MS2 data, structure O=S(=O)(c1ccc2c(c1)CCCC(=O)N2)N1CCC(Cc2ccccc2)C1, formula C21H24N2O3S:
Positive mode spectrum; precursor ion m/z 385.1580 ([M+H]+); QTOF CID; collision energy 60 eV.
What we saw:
91.055:37 115.055:54 117.058:45 118.066:44 132.081:39 142.066:25 143.074:100 161.084:52
Collision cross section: 282.6
